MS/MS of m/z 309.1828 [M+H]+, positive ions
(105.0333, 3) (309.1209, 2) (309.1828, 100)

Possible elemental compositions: C14H29FN2S2 (-0.3 ppm), C17H20N6 (+1.9 ppm), C16H30ClFS (+4.7 ppm); 13 CHNOPSFCl formulas within 5 ppm. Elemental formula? C17H20N6. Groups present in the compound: nitrile, pyridine, piperazine, pyrimidine. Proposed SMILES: Cc1nc(C)c(C)c(N2CCN(c3cnccc3C#N)CC2)n1. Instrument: Orbitrap ID-X. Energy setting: NCE 20%.
